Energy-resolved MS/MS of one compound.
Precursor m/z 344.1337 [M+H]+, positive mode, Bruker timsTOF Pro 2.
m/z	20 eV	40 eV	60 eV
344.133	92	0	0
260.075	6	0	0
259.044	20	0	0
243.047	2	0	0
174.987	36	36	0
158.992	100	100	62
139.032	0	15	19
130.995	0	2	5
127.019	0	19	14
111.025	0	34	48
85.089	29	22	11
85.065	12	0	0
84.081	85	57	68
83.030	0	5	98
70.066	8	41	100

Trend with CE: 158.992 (C6H4FO2S+) dominant early, 70.066 (C4H8N+) dominant late.
1. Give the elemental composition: C16H22FNO4S
2. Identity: N-cyclopropyl-N-ethyl-3-fluoro-4-(oxan-4-yloxy)benzene-1-sulfonamide
3. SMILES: CCN(C1CC1)S(=O)(=O)c1ccc(OC2CCOCC2)c(F)c1
